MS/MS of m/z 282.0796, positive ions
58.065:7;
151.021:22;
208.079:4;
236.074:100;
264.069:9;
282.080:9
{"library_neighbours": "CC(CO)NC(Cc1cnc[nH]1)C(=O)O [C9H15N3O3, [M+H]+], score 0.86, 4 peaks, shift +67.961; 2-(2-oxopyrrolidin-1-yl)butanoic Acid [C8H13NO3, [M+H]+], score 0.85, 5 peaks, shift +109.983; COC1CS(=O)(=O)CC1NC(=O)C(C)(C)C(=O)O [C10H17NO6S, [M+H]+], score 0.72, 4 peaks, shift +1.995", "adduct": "[M+H]+", "formula": "C13H15NO4S", "neutral_losses": "H2O (water) to 264.069, CH2O2 (formic acid (or H2O + CO)) to 236.074", "groups": "carboxylic acid, amide, thioether, benzene ring", "smiles": "CC(C)(NC(=O)C1CSc2ccccc2O1)C(=O)O", "instrument": "Orbitrap ID-X", "collision_energy": "15% (normalized)"}
